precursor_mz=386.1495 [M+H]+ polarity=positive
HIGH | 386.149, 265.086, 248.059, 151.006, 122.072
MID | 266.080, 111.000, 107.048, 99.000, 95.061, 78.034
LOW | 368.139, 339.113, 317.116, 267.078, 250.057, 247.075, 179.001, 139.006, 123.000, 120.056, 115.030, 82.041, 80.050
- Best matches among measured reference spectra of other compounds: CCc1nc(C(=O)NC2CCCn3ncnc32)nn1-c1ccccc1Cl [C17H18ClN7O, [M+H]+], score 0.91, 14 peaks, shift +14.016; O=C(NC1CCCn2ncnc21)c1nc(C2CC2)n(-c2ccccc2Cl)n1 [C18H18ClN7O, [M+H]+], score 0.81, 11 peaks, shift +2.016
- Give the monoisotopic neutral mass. 385.1418
- Best-fit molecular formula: C18H20ClN7O
- What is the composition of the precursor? C18H21ClN7O+
- Groups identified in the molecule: amide; benzene ring; aryl chloride
- Propose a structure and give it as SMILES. C(C)Cc1nc(C(=O)NC2(c3nnc[nH]3)CCC2)nn1-c1ccccc1Cl
- Which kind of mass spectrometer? Bruker timsTOF Pro 2
- Which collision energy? 20/40/60 eV combined
- CCS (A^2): 198.2
